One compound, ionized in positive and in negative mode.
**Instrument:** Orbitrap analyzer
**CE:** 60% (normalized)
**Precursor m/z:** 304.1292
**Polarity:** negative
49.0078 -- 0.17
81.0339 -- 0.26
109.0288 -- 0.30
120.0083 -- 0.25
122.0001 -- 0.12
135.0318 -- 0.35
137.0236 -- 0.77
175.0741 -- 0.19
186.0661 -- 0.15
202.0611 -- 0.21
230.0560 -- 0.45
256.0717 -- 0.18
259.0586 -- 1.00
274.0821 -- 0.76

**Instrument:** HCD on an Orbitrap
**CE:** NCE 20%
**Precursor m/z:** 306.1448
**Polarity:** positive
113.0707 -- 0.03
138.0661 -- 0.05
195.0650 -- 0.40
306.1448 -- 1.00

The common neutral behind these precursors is 305.1365 from 304.1292 as [M-H]-, 305.1375 from 306.1448 as [M+H]+.
Formula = C15H19N3O4
Fragments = from the [M-H]- precursor, 274.0821 C13H12N3O4-, 256.0717 C13H10N3O3-
Smiles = COc1cc(C(=O)Nc2cc(C)nn2C)cc(OC)c1OC
